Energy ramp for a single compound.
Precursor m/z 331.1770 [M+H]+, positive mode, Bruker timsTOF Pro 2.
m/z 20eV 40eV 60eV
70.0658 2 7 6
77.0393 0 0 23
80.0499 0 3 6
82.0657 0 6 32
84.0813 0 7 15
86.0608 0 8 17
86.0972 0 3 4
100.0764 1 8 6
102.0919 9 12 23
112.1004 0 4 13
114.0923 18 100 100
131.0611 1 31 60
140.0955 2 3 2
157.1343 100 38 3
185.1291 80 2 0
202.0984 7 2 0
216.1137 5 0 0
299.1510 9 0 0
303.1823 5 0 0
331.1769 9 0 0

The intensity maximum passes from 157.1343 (C8H17N2O+) at low energy to 114.0923 (C6H12NO+) at high energy.
Assign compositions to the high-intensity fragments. 185.1291 C9H17N2O2+, 157.1343 C8H17N2O+, 131.0611 C8H7N2+, 114.0923 C6H12NO+, 112.1004 C6H12N2+, 102.0919 C5H12NO+, 86.0608 C4H8NO+, 84.0813 C5H10N+. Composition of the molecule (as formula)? C17H22N4O3. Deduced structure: COCCN1CCCN(Cc2nc(-c3ccccc3)no2)CC1=O.
